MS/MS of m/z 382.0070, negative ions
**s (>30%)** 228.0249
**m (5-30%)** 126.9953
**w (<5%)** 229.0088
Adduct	[M-H]-
Neutral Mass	383.0148
Candidate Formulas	C12H14FNO8S2 (-0.5 ppm), C14H8F6NO3P (-0.8 ppm), C15H8ClF6NO2 (-1.3 ppm), C10H15Cl2N7OS2 (-3.6 ppm), C10H6ClF4N7O3 (-3.7 ppm); 92 CHNOPSFCl formulas within 5 ppm
Formula	C15H8ClF6NO2
Fragments	228.0249 C8H4F6N-, 126.9953 C6H4ClO-
Class	Benzene and substituted derivatives / Anilides
Groups	amide; phenol; benzene ring; trifluoromethyl; aryl chloride
Smiles	O=C(Nc1cc(C(F)(F)F)cc(C(F)(F)F)c1)c1cc(Cl)ccc1O
Instrument	Orbitrap ID-X
Collision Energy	60% (normalized)
